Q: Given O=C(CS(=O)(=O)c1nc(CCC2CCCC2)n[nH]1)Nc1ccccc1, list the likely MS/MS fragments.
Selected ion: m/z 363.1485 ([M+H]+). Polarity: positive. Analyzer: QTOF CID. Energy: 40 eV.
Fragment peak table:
MINOR (0-5%): 80.0498, 120.0450, 130.0081, 192.0595, 244.1122
INTERMEDIATE (5-30%): 77.0391, 95.0864, 105.0707, 106.0685, 117.0583, 122.0974, 166.1347, 210.0714, 228.0810, 272.0900, 345.1384
DOMINANT (30-100%): 79.0547, 81.0705, 94.0659, 270.0913
